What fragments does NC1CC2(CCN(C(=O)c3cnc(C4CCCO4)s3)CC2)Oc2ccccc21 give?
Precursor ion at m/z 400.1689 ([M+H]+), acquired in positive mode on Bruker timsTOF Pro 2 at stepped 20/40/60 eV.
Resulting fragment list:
107.050 / 16 C7H7O+
110.061 / 11 C6H8NO+
136.022 / 9 C7H6NS+
138.001 / 7 C6H4NOS+
154.033 / 29 C7H8NOS+
157.066 / 7 C11H9O+
182.028 / 44 C8H8NO2S+
185.097 / 100 C13H13O+
261.106 / 35 C14H17N2OS+
279.117 / 8 C14H19N2O2S+
383.143 / 100 C21H23N2O3S+
400.169 / 24 C21H26N3O3S+
